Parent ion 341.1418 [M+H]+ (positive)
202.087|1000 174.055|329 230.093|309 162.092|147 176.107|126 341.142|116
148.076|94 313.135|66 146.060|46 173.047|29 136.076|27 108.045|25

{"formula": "C18H17FN4O2", "smiles": "CCOc1ccc(-n2nnc(C(=O)Nc3ccc(F)cc3)c2C)cc1", "instrument": "Bruker timsTOF Pro 2", "collision_energy": "20 eV", "ccs": "185.8"}
